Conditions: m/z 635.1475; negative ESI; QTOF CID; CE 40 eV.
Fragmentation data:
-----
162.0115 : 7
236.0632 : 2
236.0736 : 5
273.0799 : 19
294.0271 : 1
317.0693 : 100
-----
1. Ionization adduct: [2M-H]-
2. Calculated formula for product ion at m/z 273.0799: C15H14ClN2O-
3. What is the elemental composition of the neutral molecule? C16H15ClN2O3
4. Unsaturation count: 10
5. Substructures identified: carboxylic acid, amide, benzene ring, pyridine, piperidine, aryl chloride
6. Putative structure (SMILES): O=C(O)C1CCCN(C(=O)c2cc(Cl)cc3cccnc23)C1
